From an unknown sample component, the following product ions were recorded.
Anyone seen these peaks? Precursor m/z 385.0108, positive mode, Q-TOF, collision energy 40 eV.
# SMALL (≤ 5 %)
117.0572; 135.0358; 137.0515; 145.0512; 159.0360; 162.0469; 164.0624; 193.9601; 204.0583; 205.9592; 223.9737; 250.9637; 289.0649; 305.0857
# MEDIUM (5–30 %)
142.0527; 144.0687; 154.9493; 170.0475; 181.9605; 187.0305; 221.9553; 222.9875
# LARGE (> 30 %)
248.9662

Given [M+H]+, one obtains M = 385.0108 - 1.0073 = 384.0035 Da.
Allowing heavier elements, C17H10BrFN4O fits at +3.4 ppm (RDBE 14).
So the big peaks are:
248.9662 C10H6BrN2O+, loss of C7H5FN2
187.0305 C10H4FN2O+, loss of C7H7BrN2
170.0475 C10H6N2O+, loss of C7H5BrFN2
154.9493 C6H4Br+, loss of C11H7FN4O
142.0527 C9H6N2+, loss of C8H5BrFN2O
Which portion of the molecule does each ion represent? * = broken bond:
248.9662 *C(=O)c1cnn(-c2cccc(Br)c2)c1
170.0475 *C(=O)c1cnn(-c2cccc(*)c2)c1
154.9493 *c1cccc(Br)c1
142.0527 *c1cccc(-n2cc(*)cn2)c1
The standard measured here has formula C17H10BrFN4O and structure N#Cc1cc(F)ccc1NC(=O)c1cnn(-c2cccc(Br)c2)c1.
